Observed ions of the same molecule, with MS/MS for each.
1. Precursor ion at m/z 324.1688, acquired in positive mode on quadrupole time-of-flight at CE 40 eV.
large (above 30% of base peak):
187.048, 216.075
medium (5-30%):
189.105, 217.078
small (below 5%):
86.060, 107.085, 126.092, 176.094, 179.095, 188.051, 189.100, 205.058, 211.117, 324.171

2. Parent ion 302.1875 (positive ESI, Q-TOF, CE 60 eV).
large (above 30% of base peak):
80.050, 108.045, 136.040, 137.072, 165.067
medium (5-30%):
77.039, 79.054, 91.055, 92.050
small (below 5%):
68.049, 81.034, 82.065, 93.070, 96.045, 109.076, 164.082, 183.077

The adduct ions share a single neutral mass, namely 301.1796 from 324.1688 as [M+Na]+, 301.1802 from 302.1875 as [M+H]+.
Predicted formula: C17H23N3O2
Exercise: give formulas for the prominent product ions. from the [M+H]+ precursor, 165.067 C8H9N2O2+, 137.072 C7H9N2O+, 136.040 C7H6NO2+, 108.045 C6H6NO+, 80.050 C5H6N+
Predicted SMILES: Cc1nn(C)c(=O)c(C(=O)N2CC(C3CC3)C2C2CC2)c1C
Which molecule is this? 4-(2,3-dicyclopropylazetidine-1-carbonyl)-2,5,6-trimethyl-2,3-dihydropyridazin-3-one
